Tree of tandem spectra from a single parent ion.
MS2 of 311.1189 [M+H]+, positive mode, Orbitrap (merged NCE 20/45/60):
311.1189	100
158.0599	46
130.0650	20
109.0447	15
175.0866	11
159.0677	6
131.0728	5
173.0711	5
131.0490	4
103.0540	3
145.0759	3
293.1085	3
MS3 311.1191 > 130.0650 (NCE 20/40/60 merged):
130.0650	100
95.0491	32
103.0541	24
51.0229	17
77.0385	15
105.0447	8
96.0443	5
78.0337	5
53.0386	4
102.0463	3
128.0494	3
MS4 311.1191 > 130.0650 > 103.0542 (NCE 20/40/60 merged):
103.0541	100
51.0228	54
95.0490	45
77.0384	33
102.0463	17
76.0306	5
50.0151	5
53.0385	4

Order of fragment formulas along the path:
C18H16FN2O2+ -(C9H8FNO2)-> C9H8N+ -(CHN)-> C8H7+
Which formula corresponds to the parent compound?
C18H15FN2O2
Best-matching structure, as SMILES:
O=C(Cc1ccc(F)cc1)NCc1ccc(-c2ccoc2)nc1
